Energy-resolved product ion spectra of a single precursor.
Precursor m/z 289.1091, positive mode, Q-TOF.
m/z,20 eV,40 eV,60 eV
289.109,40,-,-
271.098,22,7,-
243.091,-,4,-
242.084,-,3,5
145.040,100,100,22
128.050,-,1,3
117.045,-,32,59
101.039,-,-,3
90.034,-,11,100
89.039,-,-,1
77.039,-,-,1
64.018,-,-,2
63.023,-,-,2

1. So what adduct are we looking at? [M+H]+
2. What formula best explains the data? C17H12N4O
3. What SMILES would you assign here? O=C(Nc1cccc2cccnc12)c1cccc2cn[nH]c12
4. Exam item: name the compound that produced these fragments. N-(quinolin-8-yl)-1H-indazole-7-carboxamide
